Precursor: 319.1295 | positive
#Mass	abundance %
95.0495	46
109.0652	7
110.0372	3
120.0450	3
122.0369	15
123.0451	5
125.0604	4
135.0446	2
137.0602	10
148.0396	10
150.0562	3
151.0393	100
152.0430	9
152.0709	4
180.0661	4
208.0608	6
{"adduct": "[M+H]+", "formula": "C16H18N2O5", "fragments": "151.0393 C8H7O3+; 122.0369 C7H6O2+; 95.0495 C6H7O+", "smiles": "c1ccoc1CCNC(=O)c1ccc(OCC(N)=O)c(OC)c1", "instrument": "Bruker timsTOF Pro 2", "collision_energy": "40 eV", "ccs": "176.7"}
